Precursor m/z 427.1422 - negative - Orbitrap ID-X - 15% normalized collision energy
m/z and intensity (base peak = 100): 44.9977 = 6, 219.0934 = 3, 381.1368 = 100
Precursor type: [M+HCOO]-
Provide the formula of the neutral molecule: C20H19FN4O3
Which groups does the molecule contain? amide; benzene ring; pyridine; piperidine; aryl fluoride
What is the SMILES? O=C(NCC(=O)N1CCC(c2noc3cc(F)ccc23)CC1)c1cccnc1
